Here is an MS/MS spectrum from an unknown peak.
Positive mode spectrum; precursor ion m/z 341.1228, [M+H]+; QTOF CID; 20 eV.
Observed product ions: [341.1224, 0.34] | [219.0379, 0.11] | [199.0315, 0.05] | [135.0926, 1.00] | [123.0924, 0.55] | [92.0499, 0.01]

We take [M+H]+, so the intact neutral weighs 341.1228 - 1.0073 = 340.1155 Da.
Mass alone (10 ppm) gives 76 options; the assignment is C15H15F3N4O2, error +2.4 ppm, RDBE 9.
Can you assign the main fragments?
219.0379 C8H6F3N2O2+, loss of C7H10N2
199.0315 C8H5F2N2O2+, loss of C7H11FN2
The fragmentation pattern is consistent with CN(C)c1ncccc1CNC(=O)c1ccc(C(F)(F)F)c(=O)[nH]1, formula C15H15F3N4O2.
